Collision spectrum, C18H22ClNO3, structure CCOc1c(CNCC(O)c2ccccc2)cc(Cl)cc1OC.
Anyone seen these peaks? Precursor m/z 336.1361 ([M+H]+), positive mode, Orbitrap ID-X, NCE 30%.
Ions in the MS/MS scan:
Dominant [above 30% of base peak]: 141.010 [C7H6ClO+] 169.041 [C9H10ClO+] 171.021 [C8H8ClO2+] 199.052 [C10H12ClO2+] | Intermediate [5-30%]: 120.081 [C8H10N+] 143.026 [C7H8ClO+] 170.013 [C8H7ClO2+] 184.029 [C9H9ClO2+]
